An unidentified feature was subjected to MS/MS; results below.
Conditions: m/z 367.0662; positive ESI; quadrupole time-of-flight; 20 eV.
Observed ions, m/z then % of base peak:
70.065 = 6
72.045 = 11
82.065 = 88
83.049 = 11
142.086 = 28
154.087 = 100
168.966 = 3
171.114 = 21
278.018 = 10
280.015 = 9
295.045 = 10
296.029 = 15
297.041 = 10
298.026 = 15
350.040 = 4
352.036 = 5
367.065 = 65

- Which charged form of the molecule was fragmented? [M+H]+
- Suggest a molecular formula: C16H19BrN2O3
- Proposed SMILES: CC1OC2(CCN(C(=O)Cc3ccc(Br)cc3)CC2)NC1=O
